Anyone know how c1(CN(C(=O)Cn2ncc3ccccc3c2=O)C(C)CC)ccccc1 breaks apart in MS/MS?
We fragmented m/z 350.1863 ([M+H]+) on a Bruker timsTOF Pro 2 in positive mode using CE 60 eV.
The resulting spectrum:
strong (>30%): 91.0551 [C7H7+] 132.0451 [C8H6NO+] 159.0562 [C9H7N2O+]
medium (5-30%): 77.0402 [C6H5+] 104.0505 [C7H6N+] 129.0456 [C8H5N2+] 130.0308 [C8H4NO+]
weak (<5%): 102.0351 [C7H4N+] 103.0424 [C7H5N+] 104.0265
CCS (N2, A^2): 183.1
